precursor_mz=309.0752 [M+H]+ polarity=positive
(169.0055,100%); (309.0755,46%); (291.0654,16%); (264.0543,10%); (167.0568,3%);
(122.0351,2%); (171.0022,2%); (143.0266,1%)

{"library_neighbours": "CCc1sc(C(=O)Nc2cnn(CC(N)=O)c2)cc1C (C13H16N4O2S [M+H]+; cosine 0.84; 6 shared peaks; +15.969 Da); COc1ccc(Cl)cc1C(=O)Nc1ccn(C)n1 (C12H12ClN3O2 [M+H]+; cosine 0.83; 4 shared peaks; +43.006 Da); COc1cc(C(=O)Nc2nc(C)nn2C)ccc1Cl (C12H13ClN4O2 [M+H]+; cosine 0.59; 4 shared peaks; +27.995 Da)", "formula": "C13H13ClN4O3", "precursor_ion": "C13H14ClN4O3+", "smiles": "C(C(N)=O)n1ccc(NC(=O)c2ccc(Cl)cc2OC)n1", "instrument": "Bruker timsTOF Pro 2", "collision_energy": "20 eV", "ccs": "171.7"}
